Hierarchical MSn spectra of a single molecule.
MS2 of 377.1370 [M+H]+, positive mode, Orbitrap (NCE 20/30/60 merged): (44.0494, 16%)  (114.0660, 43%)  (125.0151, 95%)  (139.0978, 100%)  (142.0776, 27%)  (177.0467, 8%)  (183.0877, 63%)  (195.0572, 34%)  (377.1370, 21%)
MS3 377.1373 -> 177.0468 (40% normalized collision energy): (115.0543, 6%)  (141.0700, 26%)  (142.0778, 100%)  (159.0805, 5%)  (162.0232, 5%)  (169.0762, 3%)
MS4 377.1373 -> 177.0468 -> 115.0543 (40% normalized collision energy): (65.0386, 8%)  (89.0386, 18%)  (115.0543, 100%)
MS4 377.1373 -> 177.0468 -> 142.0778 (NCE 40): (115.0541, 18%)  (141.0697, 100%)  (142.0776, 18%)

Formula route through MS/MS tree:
C18H22ClN4O3+ -(C7H12N4O3)-> C11H10Cl+ -(C2H3Cl)-> C9H7+
C18H22ClN4O3+ -(C7H12N4O3)-> C11H10Cl+ -(Cl)-> C11H10+
MolecularFormula: C18H21ClN4O3. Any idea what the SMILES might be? Cc1nnc2n1CC(C(=O)O)N(C(=O)CC(C)Cc1ccc(Cl)cc1)C2. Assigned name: 7-[4-(4-chlorophenyl)-3-methylbutanoyl]-3-methyl-5H,6H,7H,8H-[1,2,4]triazolo[4,3-a]pyrazine-6-carboxylic acid.
